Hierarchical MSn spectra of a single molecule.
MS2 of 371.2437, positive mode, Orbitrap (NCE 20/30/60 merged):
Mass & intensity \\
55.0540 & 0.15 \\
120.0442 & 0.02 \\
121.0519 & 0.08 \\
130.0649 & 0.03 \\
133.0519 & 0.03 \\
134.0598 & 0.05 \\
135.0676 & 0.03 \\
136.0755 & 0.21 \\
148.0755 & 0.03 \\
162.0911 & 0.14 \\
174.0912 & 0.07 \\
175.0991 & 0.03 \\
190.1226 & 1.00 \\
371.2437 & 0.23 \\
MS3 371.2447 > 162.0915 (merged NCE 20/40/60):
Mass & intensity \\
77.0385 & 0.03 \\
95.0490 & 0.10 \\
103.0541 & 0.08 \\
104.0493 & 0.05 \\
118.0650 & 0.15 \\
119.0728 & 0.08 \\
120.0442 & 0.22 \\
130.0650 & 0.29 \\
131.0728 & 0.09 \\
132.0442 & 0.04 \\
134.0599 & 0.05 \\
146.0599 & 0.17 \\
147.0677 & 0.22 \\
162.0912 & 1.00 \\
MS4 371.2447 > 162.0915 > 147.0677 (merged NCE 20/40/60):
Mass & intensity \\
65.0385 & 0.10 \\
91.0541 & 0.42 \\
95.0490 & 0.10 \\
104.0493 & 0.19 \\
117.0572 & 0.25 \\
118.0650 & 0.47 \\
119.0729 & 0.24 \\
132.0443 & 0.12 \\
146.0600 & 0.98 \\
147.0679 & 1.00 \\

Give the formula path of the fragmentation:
C21H31N4O2+ -(C11H19N3O)-> C10H12NO+ -(CH3)-> C9H9NO+
Selected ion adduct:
[M+H]+
Top-ranked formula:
C21H30N4O2
What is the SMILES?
COc1ccccc1N1CCC(NC2CC(Cn3cccn3)CC2O)CC1
